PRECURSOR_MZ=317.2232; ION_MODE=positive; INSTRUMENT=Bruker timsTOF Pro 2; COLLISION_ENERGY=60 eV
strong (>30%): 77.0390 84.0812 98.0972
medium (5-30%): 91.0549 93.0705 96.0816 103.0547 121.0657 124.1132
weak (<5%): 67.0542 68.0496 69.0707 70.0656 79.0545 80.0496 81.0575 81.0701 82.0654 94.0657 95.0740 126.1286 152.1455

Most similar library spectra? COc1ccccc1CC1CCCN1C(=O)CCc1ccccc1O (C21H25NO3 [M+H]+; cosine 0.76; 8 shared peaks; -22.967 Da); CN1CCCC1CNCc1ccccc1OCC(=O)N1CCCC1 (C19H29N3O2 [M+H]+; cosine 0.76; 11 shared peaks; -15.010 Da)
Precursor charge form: [M+H]+
What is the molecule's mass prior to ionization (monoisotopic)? 316.2151
Formula: C19H28N2O2
Key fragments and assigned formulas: 121.0657 C8H9O+, 98.0972 C6H12N+, 96.0816 C6H10N+, 84.0812 C5H10N+, 77.0390 C6H5+
Can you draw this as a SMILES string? c1ccccc1OC(C)C(=O)N1CCC(CN2CCCC2)CC1
